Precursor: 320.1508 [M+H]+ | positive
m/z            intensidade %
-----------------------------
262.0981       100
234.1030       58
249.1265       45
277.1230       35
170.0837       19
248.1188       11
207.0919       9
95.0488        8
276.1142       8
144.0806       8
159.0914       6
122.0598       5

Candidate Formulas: C18H17N5O (+0.7 ppm), C8H23F2N7S2 (+3.4 ppm), C16H22N3O2P (-4.5 ppm); 18 CHNOPSFCl formulas within 5 ppm
Formula: C18H17N5O
Precursor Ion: C18H18N5O+
Fragments: 144.0806 C10H10N+; 95.0488 C6H7O+
Groups: methoxy; benzene ring; indole
Smiles: COc1ccc(-n2nnnc2-c2c[nH]c3c(C)c(C)ccc23)cc1
Name: 3-[1-(4-methoxyphenyl)-1H-tetraazol-5-yl]-6,7-dimethyl-1H-indole
Instrument: Orbitrap ID-X
Collision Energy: 60% (normalized)
